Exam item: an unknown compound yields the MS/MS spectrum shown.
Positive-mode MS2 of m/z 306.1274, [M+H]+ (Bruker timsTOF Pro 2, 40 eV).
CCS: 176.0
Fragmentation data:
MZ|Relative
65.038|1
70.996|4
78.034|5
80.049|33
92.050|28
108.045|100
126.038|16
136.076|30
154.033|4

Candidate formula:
C15H19N3O2S
Give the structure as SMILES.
c1cnc(OCC)c(CNC(=O)Cc2csc(CC)n2)c1
